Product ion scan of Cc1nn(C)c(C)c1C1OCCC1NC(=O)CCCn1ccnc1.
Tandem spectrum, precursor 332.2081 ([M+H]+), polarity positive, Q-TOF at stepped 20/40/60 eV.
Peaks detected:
**S >30%** 332.2088 [C17H26N5O2+] 264.1711 [C14H22N3O2+] 154.0868 [C8H12NO2+] 123.0924 [C7H11N2+]
**M 5-30%** 222.1244 [C11H16N3O2+] 179.1187 [C10H15N2O+] 137.0715 [C7H9N2O+] 126.0556 [C6H8NO2+]
CCS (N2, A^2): 170.7
